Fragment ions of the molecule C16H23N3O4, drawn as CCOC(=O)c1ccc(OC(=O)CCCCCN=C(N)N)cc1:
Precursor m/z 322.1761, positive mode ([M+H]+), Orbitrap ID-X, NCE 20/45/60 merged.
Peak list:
(41.038, 4);(43.029, 3);(55.054, 4);(60.055, 3);(69.070, 24);(79.054, 8);(85.039, 6);(94.065, 2);(95.049, 10);(96.081, 26);(114.091, 14);(121.028, 16);(139.039, 5);(139.086, 5);(155.025, 2);(212.047, 3);(277.118, 3);(322.176, 100)
